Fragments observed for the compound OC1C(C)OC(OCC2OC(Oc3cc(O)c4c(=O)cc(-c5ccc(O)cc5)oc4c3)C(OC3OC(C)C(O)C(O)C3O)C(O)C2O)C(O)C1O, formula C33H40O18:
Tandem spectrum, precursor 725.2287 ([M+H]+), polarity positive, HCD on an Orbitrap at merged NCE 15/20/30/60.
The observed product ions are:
strong (>30%): 271.060 [C15H11O5+]
medium (5-30%): 85.028 [C4H5O2+] 71.049 [C4H7O+]
weak (<5%): 153.018 [C7H5O4+] 129.054 [C6H9O3+]
